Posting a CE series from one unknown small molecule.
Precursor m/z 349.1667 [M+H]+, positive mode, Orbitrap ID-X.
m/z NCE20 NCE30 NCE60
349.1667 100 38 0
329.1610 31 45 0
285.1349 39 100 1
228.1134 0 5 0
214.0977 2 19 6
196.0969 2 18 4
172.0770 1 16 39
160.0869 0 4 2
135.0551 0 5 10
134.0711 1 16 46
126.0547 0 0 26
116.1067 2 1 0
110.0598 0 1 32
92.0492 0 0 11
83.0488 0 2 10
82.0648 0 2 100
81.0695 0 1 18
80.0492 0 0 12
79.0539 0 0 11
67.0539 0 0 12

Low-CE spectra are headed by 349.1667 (C17H22FN4O3+); high-CE spectra are headed by 82.0648 (C5H8N+).
1. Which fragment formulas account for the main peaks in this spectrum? 329.1610 C17H21N4O3+, 285.1349 C15H17N4O2+, 214.0977 C12H12N3O+, 172.0770 C8H11FNO2+, 135.0551 C7H7N2O+, 134.0711 C7H8N3+, 126.0547 C6H8NO2+, 110.0598 C6H8NO+
2. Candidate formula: C17H21FN4O3
3. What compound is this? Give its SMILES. Cc1cccc(-c2noc(CC3CCN(C(=O)OCCF)CC3)n2)n1
